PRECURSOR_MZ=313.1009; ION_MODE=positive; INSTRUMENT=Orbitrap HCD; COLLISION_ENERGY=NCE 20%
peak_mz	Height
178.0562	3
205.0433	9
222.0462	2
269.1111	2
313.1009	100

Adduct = [M+H]+
Candidate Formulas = C17H16N2O2S (+1.2 ppm), C12H11F3N6O (-3.3 ppm), C9H20N4O4S2 (+3.3 ppm), C14H14F6O (-4.0 ppm), C8H17ClN6O5 (-4.1 ppm); 28 CHNOPSFCl formulas within 5 ppm
Formula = C17H16N2O2S
Smiles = Cc1cc(C)c2c(N)c(C(=O)OCc3ccccc3)sc2n1
